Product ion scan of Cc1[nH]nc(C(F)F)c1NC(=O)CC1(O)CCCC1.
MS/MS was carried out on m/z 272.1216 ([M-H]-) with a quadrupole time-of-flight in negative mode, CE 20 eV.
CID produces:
strong (>30%): 148.052 232.109
medium (5-30%): 120.045 126.047 146.053 188.064 272.122
weak (<5%): 92.050 107.024 133.028 168.058 214.098
CCS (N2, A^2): 180.4
